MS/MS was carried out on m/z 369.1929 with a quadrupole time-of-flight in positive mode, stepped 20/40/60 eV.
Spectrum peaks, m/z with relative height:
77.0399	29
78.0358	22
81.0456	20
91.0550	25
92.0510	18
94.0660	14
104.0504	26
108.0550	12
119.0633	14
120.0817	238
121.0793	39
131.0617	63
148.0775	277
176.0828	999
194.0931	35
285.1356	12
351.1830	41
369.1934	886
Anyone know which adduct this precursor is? [M+H]+
From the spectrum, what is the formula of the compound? C20H24N4O3
Output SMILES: O=C(Nc1cccc(OCC2CCCO2)c1)c1ccc(N2CCCC2)nn1
